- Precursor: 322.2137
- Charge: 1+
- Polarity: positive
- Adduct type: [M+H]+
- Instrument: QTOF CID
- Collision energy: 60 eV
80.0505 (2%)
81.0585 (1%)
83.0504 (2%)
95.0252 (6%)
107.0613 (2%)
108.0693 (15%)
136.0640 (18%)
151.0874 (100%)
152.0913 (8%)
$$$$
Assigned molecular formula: C17H27N3O3. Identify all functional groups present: amide; morpholine; pyrazole. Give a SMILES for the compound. CC1(C)CN(C(=O)c2cc(C(C)(C)C)n[nH]2)CC2(CCOC2)O1.
